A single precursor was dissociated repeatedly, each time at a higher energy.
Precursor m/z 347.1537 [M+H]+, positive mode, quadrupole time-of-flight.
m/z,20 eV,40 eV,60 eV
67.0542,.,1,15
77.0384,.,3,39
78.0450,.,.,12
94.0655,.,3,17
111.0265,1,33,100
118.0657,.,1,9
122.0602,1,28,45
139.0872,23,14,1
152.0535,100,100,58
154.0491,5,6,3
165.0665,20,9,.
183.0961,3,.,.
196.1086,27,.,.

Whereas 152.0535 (C8H10NS+) is the most intense fragment under gentle conditions, 111.0265 (C6H7S+) prevails under harsh ones.
formula	C17H22N4O2S
smiles	C(NC(=O)N(C)C1CCCc2nc(C)sc21)c1cccc(OC)n1
